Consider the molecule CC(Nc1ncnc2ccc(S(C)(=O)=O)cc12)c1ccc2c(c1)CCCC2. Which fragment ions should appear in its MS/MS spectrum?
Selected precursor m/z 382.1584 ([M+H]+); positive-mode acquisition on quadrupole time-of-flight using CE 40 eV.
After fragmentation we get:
115.0552  0.02 (C9H7+)
117.0707  0.21 (C9H9+)
131.0867  0.10 (C10H11+)
145.0644  0.19
159.1179  1.00 (C12H15+)
224.0499  0.95
